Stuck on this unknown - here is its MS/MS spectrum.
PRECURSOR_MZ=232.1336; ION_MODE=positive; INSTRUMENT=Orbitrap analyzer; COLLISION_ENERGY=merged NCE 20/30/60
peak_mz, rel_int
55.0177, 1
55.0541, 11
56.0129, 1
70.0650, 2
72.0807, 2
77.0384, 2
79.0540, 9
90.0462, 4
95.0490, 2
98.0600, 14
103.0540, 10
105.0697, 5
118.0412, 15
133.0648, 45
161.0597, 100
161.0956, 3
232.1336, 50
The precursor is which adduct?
[M+H]+
neutral_monoisotopic_mass:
231.1259
Ion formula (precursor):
C14H18NO2+
Major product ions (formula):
161.0597 C10H9O2+, 133.0648 C9H9O+, 118.0412 C8H6O+, 98.0600 C5H8NO+, 55.0541 C4H7+
What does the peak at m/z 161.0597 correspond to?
C10H9O2+
Which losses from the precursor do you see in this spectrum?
C4H9N (pyrrolidine) to 161.0597
Do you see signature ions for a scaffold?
70.0650 = pyrrolinium (proline/pyrrolidine immonium)
Q: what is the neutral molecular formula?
C14H17NO2
What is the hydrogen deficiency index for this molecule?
7
How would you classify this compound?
Phenylpropanoids and polyketides > Cinnamic acids and derivatives
Natural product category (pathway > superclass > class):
Alkaloids; Lysine alkaloids; Piperidine alkaloids
Groups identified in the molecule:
amide, methoxy, benzene ring, pyrrolidine
Annotation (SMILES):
COc1ccc(C=CC(=O)N2CCCC2)cc1
Assigned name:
Piperlotine A
What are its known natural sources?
Piper sarmentosum, Piper lolot
